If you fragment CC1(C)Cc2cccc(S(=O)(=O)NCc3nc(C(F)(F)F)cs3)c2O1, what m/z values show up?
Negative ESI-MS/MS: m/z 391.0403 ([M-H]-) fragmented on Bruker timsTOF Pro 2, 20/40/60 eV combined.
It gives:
m/z	81.9761	131.9721	151.9785	391.0411
Abund	42	16	58	100
assignment	C3NS-	C4F2NS-	C4HF3NS-	C15H14F3N2O3S2-
Collision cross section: 182.7
